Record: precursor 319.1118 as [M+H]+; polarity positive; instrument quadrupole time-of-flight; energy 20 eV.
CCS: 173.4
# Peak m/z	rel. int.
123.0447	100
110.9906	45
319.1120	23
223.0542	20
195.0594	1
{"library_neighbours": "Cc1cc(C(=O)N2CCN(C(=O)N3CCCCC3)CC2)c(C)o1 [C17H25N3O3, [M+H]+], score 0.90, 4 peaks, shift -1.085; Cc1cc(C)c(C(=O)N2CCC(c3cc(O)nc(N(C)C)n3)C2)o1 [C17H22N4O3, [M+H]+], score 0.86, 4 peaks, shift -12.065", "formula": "C16H18N2O3S", "rdbe": "9", "smiles": "Cc1cc(C)c(C(=O)N2CCN(C(=O)c3ccsc3)CC2)o1", "name": "1-(3,5-dimethylfuran-2-carbonyl)-4-(thiophene-3-carbonyl)piperazine"}
